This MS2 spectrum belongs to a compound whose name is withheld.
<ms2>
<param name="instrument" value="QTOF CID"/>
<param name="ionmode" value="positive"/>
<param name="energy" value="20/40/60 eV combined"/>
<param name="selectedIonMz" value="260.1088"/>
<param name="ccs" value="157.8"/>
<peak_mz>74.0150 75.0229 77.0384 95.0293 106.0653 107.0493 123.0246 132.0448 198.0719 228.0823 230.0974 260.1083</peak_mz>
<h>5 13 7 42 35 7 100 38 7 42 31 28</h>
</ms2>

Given [M+H]+, one obtains M = 260.1088 - 1.0073 = 259.1015 Da.
16 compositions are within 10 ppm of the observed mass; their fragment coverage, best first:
C15H14FNO2 +2.6 ppm, 100%
C8H11F2N7O +8.5 ppm, 87%
C6H16F2N5O2P +2.1 ppm, 81%
Best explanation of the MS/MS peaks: C15H14FNO2 (+2.6 ppm, RDBE 9).
Explained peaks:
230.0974 C14H13FNO+, loss of formaldehyde (CH2O)
228.0823 C14H11FNO+, loss of methanol (CH4O)
132.0448 C8H6NO+, loss of C7H9FO
123.0246 C7H4FO+, loss of C8H11NO
106.0653 C7H8N+, loss of C8H7FO2
95.0293 C6H4F+, loss of C9H11NO2
75.0229 C6H3+, loss of C9H12FNO2
Confirmed: COCc1ccc(NC(=O)c2ccccc2F)cc1 (C15H14FNO2).
